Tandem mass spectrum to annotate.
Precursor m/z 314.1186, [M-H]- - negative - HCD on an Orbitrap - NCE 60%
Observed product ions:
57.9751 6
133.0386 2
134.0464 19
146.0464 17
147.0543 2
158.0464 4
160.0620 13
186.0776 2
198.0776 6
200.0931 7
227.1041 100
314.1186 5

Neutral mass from [M-H]-: 314.1186 + 1.0073 = 315.1259 Da.
Q: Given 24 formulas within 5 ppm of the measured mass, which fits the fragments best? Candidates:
C10H22FN3O5S -1.7 ppm, 70%
C14H17N7S -2.3 ppm, 100%
C12H23ClFNO5 +3.2 ppm, 67%
C14H14FN7O +4.7 ppm, 97%
In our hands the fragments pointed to C14H17N7S: -2.3 ppm, RDBE 10.
Assign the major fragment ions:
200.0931 C10H10N5-, loss of C4H6N2S
160.0620 C7H6N5-, loss of C7H10N2S
158.0464 C7H4N5-, loss of C7H12N2S
146.0464 C6H4N5-, loss of C8H12N2S
134.0464 C5H4N5-, loss of C9H12N2S; deprotonated adenine
Explained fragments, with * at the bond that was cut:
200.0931 *C1CCN(c2ncnc3nc[nH]c23)CC1
134.0464 *N(*)c1ncnc2nc[nH]c12
It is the C14H17N7S compound drawn as CCc1nnc(C2CCN(c3ncnc4nc[nH]c34)CC2)s1.
